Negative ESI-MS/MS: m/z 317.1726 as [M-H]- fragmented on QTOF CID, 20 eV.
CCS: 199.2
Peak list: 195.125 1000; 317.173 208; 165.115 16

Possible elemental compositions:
C15H30N2OS2 (-0.2 ppm), C15H22N6O2 (-1.7 ppm), C15H24F6 (+5.2 ppm), C13H21F3N6 (+6.0 ppm); 22 CHNOPSFCl formulas within 10 ppm
Give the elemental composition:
C15H22N6O2
Which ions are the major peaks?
195.125 C9H15N4O-
Please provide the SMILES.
Cc1n[nH]c(C2CCOC2CN(C)C(=O)Cn2nccc2C)n1
